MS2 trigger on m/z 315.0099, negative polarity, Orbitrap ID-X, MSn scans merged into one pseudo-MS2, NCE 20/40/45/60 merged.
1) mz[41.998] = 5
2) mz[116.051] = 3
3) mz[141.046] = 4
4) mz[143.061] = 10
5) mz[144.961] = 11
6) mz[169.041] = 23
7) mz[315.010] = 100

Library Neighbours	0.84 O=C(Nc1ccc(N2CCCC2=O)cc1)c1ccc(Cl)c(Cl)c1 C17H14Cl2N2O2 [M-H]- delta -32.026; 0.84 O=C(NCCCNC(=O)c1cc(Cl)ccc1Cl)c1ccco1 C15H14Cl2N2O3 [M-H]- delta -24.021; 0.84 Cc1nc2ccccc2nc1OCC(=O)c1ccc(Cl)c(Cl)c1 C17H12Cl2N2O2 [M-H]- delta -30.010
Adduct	[M-H]-
Neutral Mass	316.0170
Formula	C16H10Cl2N2O
Diagnostic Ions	41.998 = cyanate
Smiles	O=C(Nc1cnc2ccccc2c1)c1ccc(Cl)c(Cl)c1
